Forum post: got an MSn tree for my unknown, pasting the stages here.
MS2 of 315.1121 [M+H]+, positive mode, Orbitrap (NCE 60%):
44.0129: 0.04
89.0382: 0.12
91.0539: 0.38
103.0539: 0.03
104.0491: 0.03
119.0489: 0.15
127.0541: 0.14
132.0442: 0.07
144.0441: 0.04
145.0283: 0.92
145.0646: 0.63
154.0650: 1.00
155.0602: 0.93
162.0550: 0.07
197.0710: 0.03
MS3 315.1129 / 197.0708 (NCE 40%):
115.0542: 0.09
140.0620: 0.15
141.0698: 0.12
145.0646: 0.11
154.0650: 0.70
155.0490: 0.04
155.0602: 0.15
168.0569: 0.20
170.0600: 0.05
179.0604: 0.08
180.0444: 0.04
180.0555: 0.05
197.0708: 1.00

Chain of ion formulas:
C20H15N2O2+, minus C8H6O gives C12H9N2O+
What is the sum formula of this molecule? C20H14N2O2. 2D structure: c1c(C(=O)NN=Cc2cccc3ccccc23)oc2ccccc12.
